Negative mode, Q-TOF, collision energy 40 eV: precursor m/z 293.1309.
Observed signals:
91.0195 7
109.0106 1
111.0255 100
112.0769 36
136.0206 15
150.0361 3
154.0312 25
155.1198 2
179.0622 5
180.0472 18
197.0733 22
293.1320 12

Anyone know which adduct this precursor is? [M-H]-. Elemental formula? C15H19FN2O3. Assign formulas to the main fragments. 154.0312 C7H5FNO2-; 112.0769 C6H10NO-; 111.0255 C6H4FO-. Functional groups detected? amide, phenol, benzene ring, aryl fluoride. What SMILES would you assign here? O=C(NCCNC(=O)C1CCCC1)c1cc(F)ccc1O.
